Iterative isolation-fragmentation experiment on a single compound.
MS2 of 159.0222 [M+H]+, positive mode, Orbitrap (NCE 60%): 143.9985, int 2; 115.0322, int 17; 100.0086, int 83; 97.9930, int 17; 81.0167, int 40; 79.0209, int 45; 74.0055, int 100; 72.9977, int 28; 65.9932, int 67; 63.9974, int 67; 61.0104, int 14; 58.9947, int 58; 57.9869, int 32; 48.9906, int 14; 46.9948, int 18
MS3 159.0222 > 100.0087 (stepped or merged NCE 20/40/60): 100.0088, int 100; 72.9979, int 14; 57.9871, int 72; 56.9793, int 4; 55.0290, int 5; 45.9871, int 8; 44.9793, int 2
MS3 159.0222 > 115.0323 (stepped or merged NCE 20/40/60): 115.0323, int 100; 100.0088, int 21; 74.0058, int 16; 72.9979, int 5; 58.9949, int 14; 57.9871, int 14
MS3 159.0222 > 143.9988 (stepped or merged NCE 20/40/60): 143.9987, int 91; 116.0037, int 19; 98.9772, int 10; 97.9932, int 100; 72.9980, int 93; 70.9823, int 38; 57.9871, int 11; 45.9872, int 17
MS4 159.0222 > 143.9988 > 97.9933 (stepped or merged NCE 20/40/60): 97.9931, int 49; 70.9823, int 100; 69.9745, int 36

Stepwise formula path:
C5H7N2O2S+ -(C2H3O2)-> C3H4N2S+
C5H7N2O2S+ -(CO2)-> C4H7N2S+
C5H7N2O2S+ -(CH3)-> C4H4N2O2S+ -(CH2O2)-> C3H2N2S+
Formula: C5H6N2O2S
Smiles: CNc1ncc(C(=O)O)s1
